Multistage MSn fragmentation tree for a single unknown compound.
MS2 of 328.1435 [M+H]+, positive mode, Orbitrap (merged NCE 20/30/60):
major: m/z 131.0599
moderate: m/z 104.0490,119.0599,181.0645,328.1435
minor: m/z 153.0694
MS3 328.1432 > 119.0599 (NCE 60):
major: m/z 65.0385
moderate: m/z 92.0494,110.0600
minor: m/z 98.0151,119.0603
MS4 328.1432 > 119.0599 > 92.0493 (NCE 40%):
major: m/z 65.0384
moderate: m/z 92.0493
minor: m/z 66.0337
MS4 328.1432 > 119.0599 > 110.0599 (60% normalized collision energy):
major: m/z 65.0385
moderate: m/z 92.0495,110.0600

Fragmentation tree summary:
C21H18N3O+ -(C14H11NO)-> C7H7N2+ -(CHN)-> C6H6N+
FORMULA: C21H17N3O
SMILES: c1nn2ccccc2c1CNC(=O)c1ccc(-c2ccccc2)cc1
